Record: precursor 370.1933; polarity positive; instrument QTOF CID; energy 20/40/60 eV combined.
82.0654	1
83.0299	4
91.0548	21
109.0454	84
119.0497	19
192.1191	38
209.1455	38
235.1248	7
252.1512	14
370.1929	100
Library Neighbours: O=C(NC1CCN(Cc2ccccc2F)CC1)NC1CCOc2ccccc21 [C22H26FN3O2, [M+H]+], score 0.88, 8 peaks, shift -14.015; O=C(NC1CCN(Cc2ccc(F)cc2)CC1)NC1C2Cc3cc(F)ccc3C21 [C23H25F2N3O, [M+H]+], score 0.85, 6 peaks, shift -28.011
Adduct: [M+H]+
Neutral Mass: 369.1853
Formula: C21H24FN3O2
Precursor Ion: C21H25FN3O2+
Smiles: c1ccc2c(c1)OCC2NC(=O)NC1CCN(Cc2ccc(F)cc2)CC1
Name: 3-(2,3-dihydro-1-benzofuran-3-yl)-1-{1-[(4-fluorophenyl)methyl]piperidin-4-yl}urea
